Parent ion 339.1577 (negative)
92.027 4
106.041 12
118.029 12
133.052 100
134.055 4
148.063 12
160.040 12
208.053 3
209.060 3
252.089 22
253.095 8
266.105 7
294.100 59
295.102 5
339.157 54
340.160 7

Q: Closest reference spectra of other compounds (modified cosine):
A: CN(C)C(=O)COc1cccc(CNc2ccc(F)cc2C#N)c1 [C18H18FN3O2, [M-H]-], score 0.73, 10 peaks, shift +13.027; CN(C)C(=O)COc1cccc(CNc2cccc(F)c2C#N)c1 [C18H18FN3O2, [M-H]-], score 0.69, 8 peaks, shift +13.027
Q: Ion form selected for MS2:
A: [M-H]-
Q: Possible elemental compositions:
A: C17H20N6O2 (+0.6 ppm), C9H21F5N6O2 (+1.1 ppm), C15H30FO3PS (+3.7 ppm); 45 CHNOPSFCl formulas within 10 ppm
Q: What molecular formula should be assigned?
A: C17H20N6O2
Q: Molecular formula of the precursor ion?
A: C17H19N6O2-
Q: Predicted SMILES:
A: Cc1nc2ccc(NCc3cccc(OCC(=O)N(C)C)c3)nn2n1
Q: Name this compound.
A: N,N-dimethyl-2-{3-[({2-methyl-[1,2,4]triazolo[1,5-b]pyridazin-6-yl}amino)methyl]phenoxy}acetamide
Q: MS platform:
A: Bruker timsTOF Pro 2
Q: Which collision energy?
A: 20/40/60 eV combined
Q: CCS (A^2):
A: 179.2
